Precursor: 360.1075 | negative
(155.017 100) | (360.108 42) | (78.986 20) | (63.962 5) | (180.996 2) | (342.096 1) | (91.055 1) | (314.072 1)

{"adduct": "[M-H]-", "neutral_mass": "361.1148", "formula": "C19H20FNO3S", "fragments": "155.017 C7H7O2S-; 78.986 CH3O2S-; 63.962 O2S-", "smiles": "CS(=O)(=O)c1ccccc1C(=O)NC1CCC(c2cccc(F)c2)C1", "instrument": "Bruker timsTOF Pro 2", "collision_energy": "20/40/60 eV combined", "ccs": "186.1"}
